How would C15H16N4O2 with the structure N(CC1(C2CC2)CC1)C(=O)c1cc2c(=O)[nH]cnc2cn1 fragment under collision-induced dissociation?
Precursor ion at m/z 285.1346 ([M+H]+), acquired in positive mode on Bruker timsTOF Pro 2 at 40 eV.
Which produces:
strong (>30%): 146.036
medium (5-30%): 174.031
weak (<5%): 95.087 118.041 164.046
